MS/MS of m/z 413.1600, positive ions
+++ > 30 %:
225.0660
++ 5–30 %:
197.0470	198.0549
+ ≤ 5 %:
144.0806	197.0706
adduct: [M+H]+
neutral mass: 412.1535
formula: C24H20N4O3
rdbe: 17
smiles: O=C(CN1C(=O)c2cccnc2Oc2ccccc21)NCCc1c[nH]c2ccccc12
instrument: Orbitrap ID-X
collision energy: NCE 60
